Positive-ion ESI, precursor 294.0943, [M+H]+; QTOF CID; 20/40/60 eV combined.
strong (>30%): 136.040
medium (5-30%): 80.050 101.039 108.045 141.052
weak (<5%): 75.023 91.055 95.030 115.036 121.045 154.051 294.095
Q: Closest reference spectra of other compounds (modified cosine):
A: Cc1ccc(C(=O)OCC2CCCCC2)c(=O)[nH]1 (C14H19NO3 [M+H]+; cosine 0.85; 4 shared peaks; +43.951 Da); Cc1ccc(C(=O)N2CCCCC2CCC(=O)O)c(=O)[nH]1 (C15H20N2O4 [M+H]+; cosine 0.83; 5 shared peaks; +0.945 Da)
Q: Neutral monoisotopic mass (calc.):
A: 293.0863
Q: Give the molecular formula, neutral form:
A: C15H13F2NO3
Q: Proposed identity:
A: 2-(2,3-difluorophenyl)ethyl 6-methyl-2-oxo-1,2-dihydropyridine-3-carboxylate
Q: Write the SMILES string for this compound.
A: Cc1ccc(C(=O)OCCc2cccc(F)c2F)c(=O)[nH]1
